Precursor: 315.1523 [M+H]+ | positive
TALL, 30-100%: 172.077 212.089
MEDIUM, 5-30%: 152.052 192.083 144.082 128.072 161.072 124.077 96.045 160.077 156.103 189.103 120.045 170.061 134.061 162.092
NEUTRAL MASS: 314.1442
FORMULA: C15H20F2N2O3
PRECURSOR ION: C15H21F2N2O3+
GROUPS: amide; methoxy; aniline nitrogen; benzene ring; pyrrolidine
NAME: N-{1-[2-(difluoromethoxy)phenyl]pyrrolidin-3-yl}-3-methoxypropanamide
SMILES: COCCC(=O)NC1CCN(c2ccccc2OC(F)F)C1
INSTRUMENT: Bruker timsTOF Pro 2
COLLISION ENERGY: 40 eV
CCS: 167.0
